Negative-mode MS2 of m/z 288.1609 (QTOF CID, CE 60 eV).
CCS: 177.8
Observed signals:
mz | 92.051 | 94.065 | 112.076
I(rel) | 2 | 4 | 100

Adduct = [M-H]-
Formula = C17H23NO3
Fragments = 112.076 C6H10NO-, 94.065 C6H8N-
Rdbe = 7
Groups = carboxylic acid, amide, benzene ring
Smiles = CC(NC(=O)C1CCCC1)C(Cc1ccccc1)C(=O)O
Name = 2-benzyl-3-(cyclopentylformamido)butanoic acid
